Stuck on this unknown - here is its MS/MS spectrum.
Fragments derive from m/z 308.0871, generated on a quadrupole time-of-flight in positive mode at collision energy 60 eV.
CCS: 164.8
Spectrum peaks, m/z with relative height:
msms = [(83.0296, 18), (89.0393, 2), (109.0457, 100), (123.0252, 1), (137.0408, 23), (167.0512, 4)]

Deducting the [M+H]+ adduct from the precursor gives 308.0871 - 1.0073 = 307.0798 Da.
Formula: C14H14FN3O2S, +2.4 ppm, RDBE 9 (one of 51 candidates at 10 ppm).
Fragment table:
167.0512 C9H8FO2+, loss of C5H7N3S
137.0408 C8H6FO+, loss of C6H9N3OS
109.0457 C7H6F+, loss of C7H9N3O2S; fluorobenzyl
Our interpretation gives methyl 2-{[(4-cyclopropyl-4H-1,2,4-triazol-3-yl)sulfanyl]methyl}-5-fluorobenzoate (C14H14FN3O2S): COC(=O)c1cc(F)ccc1CSc1nncn1C1CC1
